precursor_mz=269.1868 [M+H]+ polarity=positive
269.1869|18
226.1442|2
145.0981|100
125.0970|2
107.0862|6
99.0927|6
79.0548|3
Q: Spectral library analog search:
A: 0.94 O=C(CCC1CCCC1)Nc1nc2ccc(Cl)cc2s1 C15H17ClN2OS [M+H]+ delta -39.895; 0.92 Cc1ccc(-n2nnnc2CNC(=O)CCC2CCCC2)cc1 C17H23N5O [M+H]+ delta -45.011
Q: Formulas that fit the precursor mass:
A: C11H25FN2O4 (-1.2 ppm), C14H24N2O3 (+3.1 ppm), C12H26F2N2S (+3.9 ppm), C9H25ClN6O (+6.3 ppm); 10 CHNOPSFCl formulas within 10 ppm
Q: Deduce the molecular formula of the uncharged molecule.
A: C14H24N2O3
Q: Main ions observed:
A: 145.0981 C6H13N2O2+; 107.0862 C8H11+; 99.0927 C5H11N2+
Q: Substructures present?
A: carboxylic acid; amide; tertiary amine; piperazine
Q: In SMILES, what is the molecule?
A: C1CN(CC(=O)O)CCN1C(=O)CCC1CCCC1
Q: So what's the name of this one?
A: 2-[4-(3-cyclopentylpropanoyl)piperazin-1-yl]acetic acid
Q: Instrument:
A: Bruker timsTOF Pro 2
Q: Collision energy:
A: 20 eV
Q: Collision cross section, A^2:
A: 175.1
